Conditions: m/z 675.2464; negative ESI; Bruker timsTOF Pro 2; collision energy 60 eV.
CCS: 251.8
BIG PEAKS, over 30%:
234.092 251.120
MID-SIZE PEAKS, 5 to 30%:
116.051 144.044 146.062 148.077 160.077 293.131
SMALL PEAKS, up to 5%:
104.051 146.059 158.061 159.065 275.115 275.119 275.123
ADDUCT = [2M-H]-
NEUTRAL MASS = 338.1267
FORMULA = C19H18N2O4
SMILES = CC(=O)N1c2ccccc2CC1C(=O)NC(C(=O)O)c1ccccc1
